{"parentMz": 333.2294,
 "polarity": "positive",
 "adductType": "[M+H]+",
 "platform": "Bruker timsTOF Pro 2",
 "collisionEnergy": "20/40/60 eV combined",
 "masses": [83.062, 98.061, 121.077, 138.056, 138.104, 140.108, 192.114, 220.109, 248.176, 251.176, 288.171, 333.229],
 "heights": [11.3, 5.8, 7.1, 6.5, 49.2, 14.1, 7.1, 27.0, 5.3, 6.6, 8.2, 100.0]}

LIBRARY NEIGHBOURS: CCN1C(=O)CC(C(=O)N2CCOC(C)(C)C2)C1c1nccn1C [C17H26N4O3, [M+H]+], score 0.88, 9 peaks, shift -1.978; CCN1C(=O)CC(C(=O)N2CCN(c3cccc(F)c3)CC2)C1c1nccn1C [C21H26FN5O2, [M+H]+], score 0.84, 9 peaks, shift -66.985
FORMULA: C18H28N4O2
SMILES: CCCN(CC1CC1)C(=O)C1CC(=O)N(CC)C1c1nccn1C
NAME: (2S,3S)-N-(cyclopropylmethyl)-1-ethyl-2-(1-methyl-1H-imidazol-2-yl)-5-oxo-N-propylpyrrolidine-3-carboxamide
